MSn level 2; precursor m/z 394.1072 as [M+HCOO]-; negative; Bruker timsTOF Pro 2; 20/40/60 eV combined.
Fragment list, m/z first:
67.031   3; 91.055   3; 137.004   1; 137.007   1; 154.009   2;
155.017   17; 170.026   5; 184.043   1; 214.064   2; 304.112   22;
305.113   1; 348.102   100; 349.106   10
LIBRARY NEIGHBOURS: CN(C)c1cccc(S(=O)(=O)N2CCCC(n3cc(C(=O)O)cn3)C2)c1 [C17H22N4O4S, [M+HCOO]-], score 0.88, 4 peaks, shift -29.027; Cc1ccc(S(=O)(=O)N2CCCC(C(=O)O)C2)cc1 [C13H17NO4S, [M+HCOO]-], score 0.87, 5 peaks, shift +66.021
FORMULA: C16H19N3O4S
NEUTRAL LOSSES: CH2O2 (formic acid from the adduct) to 348.102
SMILES: Cc1ccccc1S(=O)(=O)N1CCCC(n2cc(C(=O)O)cn2)C1
